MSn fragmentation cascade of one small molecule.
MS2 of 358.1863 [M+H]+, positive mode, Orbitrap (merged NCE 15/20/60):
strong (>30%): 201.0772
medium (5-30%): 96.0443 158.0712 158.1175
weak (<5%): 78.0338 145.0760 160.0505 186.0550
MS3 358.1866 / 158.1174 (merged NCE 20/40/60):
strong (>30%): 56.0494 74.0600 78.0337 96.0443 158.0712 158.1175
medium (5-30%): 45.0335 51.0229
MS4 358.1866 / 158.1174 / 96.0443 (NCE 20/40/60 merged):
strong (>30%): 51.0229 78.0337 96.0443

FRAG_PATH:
C18H24N5O3+, minus C10H8N4O gives C8H16NO2+, minus C3H10O gives C5H6NO+
- So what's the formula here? C18H23N5O3
- Connectivity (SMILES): Cc1cc(NC(=O)N2CCOC3(CCCOC3)C2)n(-c2ccccn2)n1
